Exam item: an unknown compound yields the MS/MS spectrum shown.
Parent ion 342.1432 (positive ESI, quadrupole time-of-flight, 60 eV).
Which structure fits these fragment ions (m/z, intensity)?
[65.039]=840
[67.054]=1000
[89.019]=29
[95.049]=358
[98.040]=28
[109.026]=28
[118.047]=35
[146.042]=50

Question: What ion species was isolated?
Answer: [M+H]+
Question: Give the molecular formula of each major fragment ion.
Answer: 95.049 C6H7O+, 67.054 C5H7+, 65.039 C5H5+
Question: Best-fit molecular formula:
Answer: C16H18F3N3O2
Question: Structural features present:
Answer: amide; pyrrolidine; trifluoromethyl; alkyne
Question: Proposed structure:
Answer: c1(C2(C(F)(F)F)CCN(C(=O)C#CC(C)C)C2)nc(C2CC2)no1
